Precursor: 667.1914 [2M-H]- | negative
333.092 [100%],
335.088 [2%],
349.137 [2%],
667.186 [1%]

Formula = C16H18N2O4S
Fragments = 333.092 C16H17N2O4S-
Instrument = Bruker timsTOF Pro 2
Collision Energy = 20 eV
Ccs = 240.9
